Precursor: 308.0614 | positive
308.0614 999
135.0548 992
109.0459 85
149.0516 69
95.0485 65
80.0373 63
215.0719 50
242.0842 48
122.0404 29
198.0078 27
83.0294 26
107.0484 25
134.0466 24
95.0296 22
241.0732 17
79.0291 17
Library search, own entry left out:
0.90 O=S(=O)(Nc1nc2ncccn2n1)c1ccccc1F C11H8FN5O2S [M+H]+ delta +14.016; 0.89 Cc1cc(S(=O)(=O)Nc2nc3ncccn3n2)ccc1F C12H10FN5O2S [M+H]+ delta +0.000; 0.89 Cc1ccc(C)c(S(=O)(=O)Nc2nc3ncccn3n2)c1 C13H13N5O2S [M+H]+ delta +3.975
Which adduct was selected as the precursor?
[M+H]+
What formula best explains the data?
C12H10FN5O2S
Major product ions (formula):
109.0459 C7H6F+
Structure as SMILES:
Cc1c(F)cccc1S(=O)(=O)Nc1nc2ncccn2n1
Instrument:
Bruker timsTOF Pro 2
CE:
20/40/60 eV combined
CCS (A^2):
163.9
